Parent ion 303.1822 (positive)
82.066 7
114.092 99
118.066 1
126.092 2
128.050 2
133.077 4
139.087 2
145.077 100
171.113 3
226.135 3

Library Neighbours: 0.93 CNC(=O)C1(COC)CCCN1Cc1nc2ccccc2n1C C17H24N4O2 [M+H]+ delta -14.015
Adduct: [M+H]+
Neutral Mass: 302.1743
Formula: C16H22N4O2
Groups: amide, methoxy, tertiary amine, benzene ring, pyrrolidine, imidazole
Smiles: N1(Cc2nc3ccccc3n2C)CCCC1(COC)C(N)=O
Instrument: Bruker timsTOF Pro 2
Collision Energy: 40 eV
Ccs: 167.8
